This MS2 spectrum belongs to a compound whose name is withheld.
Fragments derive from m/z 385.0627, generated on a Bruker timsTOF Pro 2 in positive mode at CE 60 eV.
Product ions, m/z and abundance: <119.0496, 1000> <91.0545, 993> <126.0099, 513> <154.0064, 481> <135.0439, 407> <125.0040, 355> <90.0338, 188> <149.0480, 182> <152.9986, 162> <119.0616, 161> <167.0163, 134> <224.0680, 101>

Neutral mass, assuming [M+NH4]+: 385.0627 - 18.0338 = 367.0289 Da.
10 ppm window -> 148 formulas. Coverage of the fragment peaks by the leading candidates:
C9H5F4N7O5 +0.1 ppm, 100%
C13H9N3O10 +0.2 ppm, 100%
C16H14ClNO5S +2.1 ppm, 100%
C16H14ClNO5S and C13H9N3O10 tie on the fragments. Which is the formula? C16H14ClNO5S (+2.1 ppm, RDBE 10).
Diagnostic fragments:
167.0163 C8H7O2S+, loss of C8H11ClN2O3
154.0064 C7H5ClNO+, loss of C9H13NO4S
135.0439 C8H7O2+, loss of C8H11ClN2O3S
126.0099 C6H5ClN+, loss of C10H13NO5S
125.0040 C6H5OS+, loss of C10H13ClN2O4
119.0496 C8H7O+, loss of C8H11ClN2O4S
91.0545 C7H7+, loss of C9H11ClN2O5S; benzyl/tropylium
90.0338 C6H4N+, loss of C10H14ClNO5S
Cleaved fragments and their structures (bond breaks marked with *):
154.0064 *Nc1ccc(Cl)c(C(*)=O)c1
135.0439 *c1ccc(*)c(C(=O)OC)c1
126.0099 *Nc1ccc(Cl)c(*)c1
119.0496 *c1ccc2c(c1)CCO2
With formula C16H14ClNO5S, the structure that explains the spectrum is COC(=O)c1cc(NS(=O)(=O)c2ccc3c(c2)CCO3)ccc1Cl.
